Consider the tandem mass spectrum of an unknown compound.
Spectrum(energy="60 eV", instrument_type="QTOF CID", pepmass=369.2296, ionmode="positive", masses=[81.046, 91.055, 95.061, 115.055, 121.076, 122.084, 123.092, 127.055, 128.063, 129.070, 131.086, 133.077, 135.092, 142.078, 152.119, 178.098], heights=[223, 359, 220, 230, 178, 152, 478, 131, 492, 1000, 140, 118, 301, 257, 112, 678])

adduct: [M+H]+
neutral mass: 368.2212
fragments: 178.098 C9H12N3O+; 129.070 C10H9+; 128.063 C10H8+; 123.092 C7H11N2+; 91.055 C7H7+
diagnostic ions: 91.055 = benzyl/tropylium
formula: C21H28N4O2
smiles: O=C(NC(CC1CCOC1)c1ccccc1)N1CCCC(c2ncc[nH]2)C1
name: 3-(1H-imidazol-2-yl)-N-[2-(oxolan-3-yl)-1-phenylethyl]piperidine-1-carboxamide
